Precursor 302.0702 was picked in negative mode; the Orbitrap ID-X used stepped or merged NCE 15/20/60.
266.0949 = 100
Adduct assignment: [M+Cl]-. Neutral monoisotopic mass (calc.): 267.1008. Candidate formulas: C15H13N3O2 (+0.1 ppm), C7H14F5N3O2 (+0.7 ppm), C7H17N5O4S (+2.5 ppm), C10H16F3N3S (-3.4 ppm), C12H14FN3O3 (-4.2 ppm); 11 CHNOPSFCl formulas within 5 ppm. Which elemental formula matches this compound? C15H13N3O2. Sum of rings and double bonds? 11. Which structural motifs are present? amide; benzene ring; pyridine; indole. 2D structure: O=C(NCc1cc2ccccc2[nH]1)c1cc[nH]c(=O)c1.
